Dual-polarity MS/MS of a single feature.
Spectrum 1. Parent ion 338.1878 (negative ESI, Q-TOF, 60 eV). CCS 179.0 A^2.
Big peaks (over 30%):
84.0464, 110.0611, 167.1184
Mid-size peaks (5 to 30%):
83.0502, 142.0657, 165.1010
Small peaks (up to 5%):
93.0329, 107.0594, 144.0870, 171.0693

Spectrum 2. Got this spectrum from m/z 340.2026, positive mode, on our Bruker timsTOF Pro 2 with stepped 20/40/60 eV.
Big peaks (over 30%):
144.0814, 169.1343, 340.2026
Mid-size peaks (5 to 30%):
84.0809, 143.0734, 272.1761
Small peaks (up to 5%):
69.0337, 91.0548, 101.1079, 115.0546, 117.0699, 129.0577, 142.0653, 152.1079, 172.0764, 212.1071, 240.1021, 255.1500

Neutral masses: 339.1951 from 338.1878 as [M-H]-, 339.1953 from 340.2026 as [M+H]+.
Formula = C20H25N3O2
Fragments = from the [M-H]- precursor, 167.1184 C9H15N2O-, 142.0657 C10H8N-, 110.0611 C6H8NO-, 84.0464 C4H6NO-, 83.0502 C5H7O-
Smiles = Cc1cccc2c(CC(=O)N3CCC(NC(=O)C4CC4)CC3)c[nH]c12
Name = N-{1-[2-(7-methyl-1H-indol-3-yl)acetyl]piperidin-4-yl}cyclopropanecarboxamide
